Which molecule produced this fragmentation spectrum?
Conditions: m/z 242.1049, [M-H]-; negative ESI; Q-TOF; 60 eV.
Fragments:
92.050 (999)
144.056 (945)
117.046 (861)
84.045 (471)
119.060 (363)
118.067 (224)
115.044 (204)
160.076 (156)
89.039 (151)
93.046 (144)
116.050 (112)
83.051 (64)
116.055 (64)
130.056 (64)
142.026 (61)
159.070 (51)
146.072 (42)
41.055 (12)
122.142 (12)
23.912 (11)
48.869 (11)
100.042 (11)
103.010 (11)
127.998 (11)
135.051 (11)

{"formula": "C12H13N5O", "smiles": "O=C(Nc1ccc(Cc2nnn[nH]2)cc1)C1CC1"}
